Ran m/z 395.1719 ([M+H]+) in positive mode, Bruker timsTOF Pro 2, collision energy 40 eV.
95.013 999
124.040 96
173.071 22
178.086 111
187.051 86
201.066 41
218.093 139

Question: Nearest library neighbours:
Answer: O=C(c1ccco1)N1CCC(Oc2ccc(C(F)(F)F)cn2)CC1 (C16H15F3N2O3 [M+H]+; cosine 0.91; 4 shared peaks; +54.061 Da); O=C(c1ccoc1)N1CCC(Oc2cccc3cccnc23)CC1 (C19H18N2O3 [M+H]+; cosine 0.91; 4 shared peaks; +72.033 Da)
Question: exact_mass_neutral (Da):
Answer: 394.1641
Question: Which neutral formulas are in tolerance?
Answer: C15H28Cl2N6O2 (-1.2 ppm), C21H22N4O4 (+1.3 ppm), C18H23FN4O5 (-1.6 ppm), C17H29F2N2O2PS (-2.3 ppm), C18H32Cl2N2OS (+8.6 ppm); 118 CHNOPSFCl formulas within 10 ppm
Question: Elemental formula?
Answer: C21H22N4O4
Question: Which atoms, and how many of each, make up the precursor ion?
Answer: C21H23N4O4+
Question: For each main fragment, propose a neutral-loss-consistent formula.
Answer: 218.093 C11H12N3O2+; 201.066 C11H9N2O2+; 187.051 C10H7N2O2+; 178.086 C10H12NO2+; 124.040 C6H6NO2+; 95.013 C5H3O2+
Question: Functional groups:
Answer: amide, pyridine, piperidine, furan
Question: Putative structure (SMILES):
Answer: Cc1noc2nc(C3CC3)cc(C(=O)NC3CCN(C(=O)c4ccco4)CC3)c12
